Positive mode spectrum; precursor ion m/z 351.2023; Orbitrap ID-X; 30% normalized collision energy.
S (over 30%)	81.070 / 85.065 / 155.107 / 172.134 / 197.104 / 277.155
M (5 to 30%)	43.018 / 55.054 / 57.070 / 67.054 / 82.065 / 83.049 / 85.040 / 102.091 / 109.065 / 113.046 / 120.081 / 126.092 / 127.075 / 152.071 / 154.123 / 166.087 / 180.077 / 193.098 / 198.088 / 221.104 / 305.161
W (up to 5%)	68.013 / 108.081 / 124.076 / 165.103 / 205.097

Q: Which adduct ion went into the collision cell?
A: [M+H]+
Q: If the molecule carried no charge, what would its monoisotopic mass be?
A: 350.1954
Q: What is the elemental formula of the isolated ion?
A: C17H27N4O4+
Q: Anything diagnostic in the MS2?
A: 57.070 = butyl cation
Q: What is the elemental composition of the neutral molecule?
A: C17H26N4O4
Q: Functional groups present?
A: ester; amide
Q: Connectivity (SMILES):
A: CCOC(=O)C1CCC(NC(=O)c2cn(C3CCOCC3)nn2)CC1
